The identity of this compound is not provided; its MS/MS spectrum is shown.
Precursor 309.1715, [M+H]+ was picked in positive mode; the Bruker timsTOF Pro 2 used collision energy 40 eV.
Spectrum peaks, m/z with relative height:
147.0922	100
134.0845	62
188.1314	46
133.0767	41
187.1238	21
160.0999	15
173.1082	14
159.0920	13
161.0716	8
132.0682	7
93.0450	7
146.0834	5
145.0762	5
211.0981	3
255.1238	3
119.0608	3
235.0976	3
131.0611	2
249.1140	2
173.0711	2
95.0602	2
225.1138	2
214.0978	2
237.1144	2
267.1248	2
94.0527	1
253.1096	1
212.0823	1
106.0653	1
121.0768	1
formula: C18H20N4O
groups: amide, aniline nitrogen, benzene ring, pyrimidine
smiles: O=C(c1ccnc(C)n1)N1CCN(CC2CC2)c2ccccc21
